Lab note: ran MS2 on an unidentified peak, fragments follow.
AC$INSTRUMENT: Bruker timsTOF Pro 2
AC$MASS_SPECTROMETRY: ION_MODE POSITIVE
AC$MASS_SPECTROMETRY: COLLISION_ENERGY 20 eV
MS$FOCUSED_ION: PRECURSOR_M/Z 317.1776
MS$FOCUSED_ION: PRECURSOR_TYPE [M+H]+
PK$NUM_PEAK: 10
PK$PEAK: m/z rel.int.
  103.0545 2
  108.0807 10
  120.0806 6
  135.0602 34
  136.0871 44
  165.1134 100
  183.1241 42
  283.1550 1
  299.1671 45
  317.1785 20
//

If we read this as [M+H]+, the neutral should be 317.1776 - 1.0073 = 316.1703 Da.
My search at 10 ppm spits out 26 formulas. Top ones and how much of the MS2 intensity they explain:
C17H21FN4O +1.2 ppm, 100%
C14H22F2N4O2 -2.4 ppm, 100%
C15H26FN2O2P -4.0 ppm, 100%
C10H18F2N10 +6.1 ppm, 84%
C12H24N6O2S +6.9 ppm, 100%
The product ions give C17H21FN4O and C14H22F2N4O2 the same support; formula: C17H21FN4O (+1.2 ppm, RDBE 9).
Major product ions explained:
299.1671 C17H20FN4+, loss of water (H2O)
183.1241 C8H15N4O+, loss of C9H7F
165.1134 C8H13N4+, loss of C9H9FO
136.0871 C7H10N3+, loss of C10H12FNO
135.0602 C9H8F+, loss of C8H14N4O
Fragment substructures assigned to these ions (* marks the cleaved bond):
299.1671 *C1(Cc2cn(C3CCc4c(F)cccc43)nn2)CCNCC1
183.1241 *n1cc(CC2(O)CCNCC2)nn1
165.1134 *n1cc(CC2(*)CCNCC2)nn1
135.0602 *C1CCc2c(F)cccc21
Compound: OC1(Cc2cn(C3CCc4c(F)cccc43)nn2)CCNCC1; Formula: C17H21FN4O
